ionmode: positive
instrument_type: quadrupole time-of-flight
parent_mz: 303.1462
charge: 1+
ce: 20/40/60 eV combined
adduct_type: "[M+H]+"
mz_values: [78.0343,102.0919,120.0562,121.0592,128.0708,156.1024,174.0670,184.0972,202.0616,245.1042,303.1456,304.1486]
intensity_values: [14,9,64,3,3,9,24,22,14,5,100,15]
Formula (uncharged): C15H18N4O3. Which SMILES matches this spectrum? CC1CN(C(=O)CCc2nc(-c3ccccn3)no2)CCO1.
